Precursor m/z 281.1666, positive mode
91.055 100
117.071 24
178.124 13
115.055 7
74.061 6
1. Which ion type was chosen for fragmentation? [M+H]+
2. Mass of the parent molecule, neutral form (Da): 280.1587
3. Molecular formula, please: C15H21FN2O2
4. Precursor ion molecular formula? C15H22FN2O2+
5. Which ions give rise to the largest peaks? 91.055 C7H7+; 74.061 C3H8NO+
6. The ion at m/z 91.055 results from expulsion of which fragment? C8H15FN2O2
7. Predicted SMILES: O=C(NCCCF)N1CCOC(Cc2ccccc2)C1
8. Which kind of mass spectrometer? Bruker timsTOF Pro 2
9. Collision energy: 40 eV
10. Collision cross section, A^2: 162.3
